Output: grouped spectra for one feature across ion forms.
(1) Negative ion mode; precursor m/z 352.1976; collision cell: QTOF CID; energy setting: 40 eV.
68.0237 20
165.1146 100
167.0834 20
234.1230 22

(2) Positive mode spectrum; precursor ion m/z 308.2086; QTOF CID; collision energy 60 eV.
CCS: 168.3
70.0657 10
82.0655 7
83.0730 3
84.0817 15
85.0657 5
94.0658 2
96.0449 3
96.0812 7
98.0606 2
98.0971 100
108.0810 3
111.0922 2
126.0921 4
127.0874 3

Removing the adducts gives 307.1994 from 352.1976 as [M+HCOO]-, 307.2013 from 308.2086 as [M+H]+.
Question: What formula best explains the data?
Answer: C15H25N5O2
Question: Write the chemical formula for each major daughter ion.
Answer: from the [M+HCOO]- precursor, 165.1146 C8H13N4-; 68.0237 C2H2N3-
Question: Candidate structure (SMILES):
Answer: CCN(CC(=O)N1CCCC(O)(Cn2ccnn2)C1)C1CC1
